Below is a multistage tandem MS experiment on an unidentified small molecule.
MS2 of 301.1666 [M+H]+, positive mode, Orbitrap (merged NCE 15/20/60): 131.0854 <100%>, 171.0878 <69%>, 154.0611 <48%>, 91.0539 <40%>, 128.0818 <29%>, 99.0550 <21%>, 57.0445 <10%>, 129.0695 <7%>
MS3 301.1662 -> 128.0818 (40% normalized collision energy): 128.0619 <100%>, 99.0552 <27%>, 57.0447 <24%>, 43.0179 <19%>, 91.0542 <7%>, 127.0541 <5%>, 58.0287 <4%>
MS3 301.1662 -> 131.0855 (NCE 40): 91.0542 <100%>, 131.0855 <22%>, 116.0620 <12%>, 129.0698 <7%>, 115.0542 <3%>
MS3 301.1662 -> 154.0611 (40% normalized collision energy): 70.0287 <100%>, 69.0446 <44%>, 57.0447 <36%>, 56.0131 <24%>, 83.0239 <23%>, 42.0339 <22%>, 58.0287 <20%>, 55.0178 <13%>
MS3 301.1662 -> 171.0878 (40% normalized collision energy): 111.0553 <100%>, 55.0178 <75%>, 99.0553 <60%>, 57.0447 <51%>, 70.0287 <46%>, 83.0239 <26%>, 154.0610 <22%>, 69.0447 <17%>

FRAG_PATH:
C16H21N4O2+ -(C11H11NO)-> C5H10N3O+
C16H21N4O2+ -(C6H10N4O2)-> C10H11+
C16H21N4O2+ -(C10H13N)-> C6H8N3O2+
C16H21N4O2+ -(C10H10)-> C6H11N4O2+
Question: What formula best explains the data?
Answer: C16H20N4O2
Question: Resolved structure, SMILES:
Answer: n1c(C)noc1CCNC(=O)NC1CCCc2ccccc21
